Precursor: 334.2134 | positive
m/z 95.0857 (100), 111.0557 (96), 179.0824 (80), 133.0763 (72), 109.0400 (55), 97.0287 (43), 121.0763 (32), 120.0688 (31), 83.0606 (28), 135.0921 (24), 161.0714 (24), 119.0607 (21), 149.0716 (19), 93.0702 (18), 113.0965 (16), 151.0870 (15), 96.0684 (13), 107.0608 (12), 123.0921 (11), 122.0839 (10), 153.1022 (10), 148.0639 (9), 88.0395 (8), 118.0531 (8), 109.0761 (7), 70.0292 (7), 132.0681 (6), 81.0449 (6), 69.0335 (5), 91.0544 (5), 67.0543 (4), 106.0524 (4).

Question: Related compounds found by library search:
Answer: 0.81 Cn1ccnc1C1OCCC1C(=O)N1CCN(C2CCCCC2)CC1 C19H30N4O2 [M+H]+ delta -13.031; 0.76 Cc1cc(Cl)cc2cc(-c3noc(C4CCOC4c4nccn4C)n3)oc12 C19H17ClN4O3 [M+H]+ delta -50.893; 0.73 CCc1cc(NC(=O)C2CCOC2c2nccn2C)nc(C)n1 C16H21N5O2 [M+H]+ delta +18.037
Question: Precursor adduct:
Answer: [M+H]+
Question: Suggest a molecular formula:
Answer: C18H27N3O3
Question: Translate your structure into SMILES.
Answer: C1CN(C(=O)C2CCOC2c2nccn2C)CC2(CCCCC2)O1
Question: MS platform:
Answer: Bruker timsTOF Pro 2
Question: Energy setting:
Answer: 60 eV
Question: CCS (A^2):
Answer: 180.6
